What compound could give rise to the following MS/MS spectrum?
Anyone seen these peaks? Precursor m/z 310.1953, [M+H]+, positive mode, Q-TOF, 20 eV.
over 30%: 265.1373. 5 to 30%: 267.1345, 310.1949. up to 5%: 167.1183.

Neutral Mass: 309.1875
Precursor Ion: C16H28N3OS+
Fragments: 265.1373 C14H21N2OS+
Neutral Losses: C2H7N (dimethylamine or ethylamine) to 265.1373
Formula: C16H27N3OS
Rdbe: 5
Groups: amide, tertiary amine, piperidine, thiophene
Smiles: Cc1ccsc1CNC(=O)CN1CCC(CN(C)C)CC1
Name: 2-{4-[(dimethylamino)methyl]piperidin-1-yl}-N-[(3-methylthiophen-2-yl)methyl]acetamide
